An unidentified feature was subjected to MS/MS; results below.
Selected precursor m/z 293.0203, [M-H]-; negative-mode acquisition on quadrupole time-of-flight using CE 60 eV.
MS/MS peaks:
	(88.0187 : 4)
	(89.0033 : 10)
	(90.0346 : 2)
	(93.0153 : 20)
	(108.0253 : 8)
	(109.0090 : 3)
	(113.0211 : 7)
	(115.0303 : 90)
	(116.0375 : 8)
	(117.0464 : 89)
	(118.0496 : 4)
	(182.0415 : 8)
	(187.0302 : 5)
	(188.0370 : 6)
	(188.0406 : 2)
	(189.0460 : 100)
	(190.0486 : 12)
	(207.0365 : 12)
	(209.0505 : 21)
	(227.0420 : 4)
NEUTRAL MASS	294.0275
PRECURSOR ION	C13H7F2N2O2S-
FRAGMENTS	115.0303 C7H3N2-; 113.0211 C6H3F2-; 88.0187 C6H2N-
FORMULA	C13H8F2N2O2S
RDBE	10
GROUPS	aniline nitrogen, nitrile, sulfonamide, benzene ring, aryl fluoride
SMILES	N#Cc1cccc(NS(=O)(=O)c2ccc(F)cc2F)c1
